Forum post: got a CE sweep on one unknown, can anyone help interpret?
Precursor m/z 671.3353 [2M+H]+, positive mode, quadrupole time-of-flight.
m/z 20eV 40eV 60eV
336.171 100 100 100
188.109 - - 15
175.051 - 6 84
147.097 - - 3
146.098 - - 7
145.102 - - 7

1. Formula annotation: C20H21N3O2
2. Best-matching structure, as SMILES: CC1CN(C(=O)c2ccc3c(c2)[nH]c(=O)n3C)CCc2ccccc21
